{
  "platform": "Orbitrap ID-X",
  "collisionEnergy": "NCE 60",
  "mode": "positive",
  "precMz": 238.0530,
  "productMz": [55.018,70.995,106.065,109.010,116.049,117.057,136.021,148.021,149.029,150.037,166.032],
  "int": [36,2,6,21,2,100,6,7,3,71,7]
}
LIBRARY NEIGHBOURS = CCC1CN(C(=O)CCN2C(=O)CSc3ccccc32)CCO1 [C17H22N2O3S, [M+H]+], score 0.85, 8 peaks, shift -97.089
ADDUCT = [M+H]+
CANDIDATE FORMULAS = C11H11NO3S (-1.0 ppm), C6H12ClN5OS (+2.6 ppm), C12H4FN5 (+2.7 ppm), C11H9ClFN3 (-5.0 ppm); 9 CHNOPSFCl formulas within 5 ppm
FORMULA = C11H11NO3S
SMILES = c1ccc2c(c1)SCC(=O)N2CCC(=O)O
